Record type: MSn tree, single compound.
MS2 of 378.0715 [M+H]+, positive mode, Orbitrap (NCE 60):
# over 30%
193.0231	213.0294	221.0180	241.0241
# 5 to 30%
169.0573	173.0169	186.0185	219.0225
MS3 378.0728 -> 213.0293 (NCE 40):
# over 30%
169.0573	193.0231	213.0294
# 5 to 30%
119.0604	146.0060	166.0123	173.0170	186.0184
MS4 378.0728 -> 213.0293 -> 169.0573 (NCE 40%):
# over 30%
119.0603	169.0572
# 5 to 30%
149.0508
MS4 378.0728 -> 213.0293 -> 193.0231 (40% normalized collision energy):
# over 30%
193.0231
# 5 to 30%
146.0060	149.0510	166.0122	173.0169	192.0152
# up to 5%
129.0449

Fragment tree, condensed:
C17H14F2N3O3S+ -(C8H7NO3)-> C9H7F2N2S+ -(CS)-> C8H7F2N2+
C17H14F2N3O3S+ -(C8H7NO3)-> C9H7F2N2S+ -(FH)-> C9H6FN2S+
1. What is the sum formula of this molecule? C17H13F2N3O3S
2. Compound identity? 3-amino-N-(1,3-benzodioxol-5-yl)-6-(difluoromethyl)-4-methylthieno[2,3-b]pyridine-2-carboxamide
3. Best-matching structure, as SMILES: Cc1cc(C(F)F)nc2sc(C(=O)Nc3ccc4c(c3)OCO4)c(N)c12
